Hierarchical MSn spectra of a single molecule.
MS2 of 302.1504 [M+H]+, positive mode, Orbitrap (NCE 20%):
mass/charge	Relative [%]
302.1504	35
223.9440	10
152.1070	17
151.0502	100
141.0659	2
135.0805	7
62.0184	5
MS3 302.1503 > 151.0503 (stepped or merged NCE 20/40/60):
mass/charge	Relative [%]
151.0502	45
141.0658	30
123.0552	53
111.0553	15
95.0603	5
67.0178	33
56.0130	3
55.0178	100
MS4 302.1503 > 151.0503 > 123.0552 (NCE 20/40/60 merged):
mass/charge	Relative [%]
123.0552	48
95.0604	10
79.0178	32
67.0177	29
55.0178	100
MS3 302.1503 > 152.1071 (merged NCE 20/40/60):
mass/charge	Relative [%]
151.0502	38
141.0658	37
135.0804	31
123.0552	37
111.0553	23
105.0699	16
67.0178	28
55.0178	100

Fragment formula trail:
C16H20N3O3+ -(C9H13NO)-> C7H7N2O2+ -(CO)-> C6H7N2O+
C16H20N3O3+ -(C7H6N2O2)-> C9H14NO+
{"formula": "C16H19N3O3", "smiles": "COc1ccccc1CCNC(=O)Cn1cnc(C)cc1=O"}
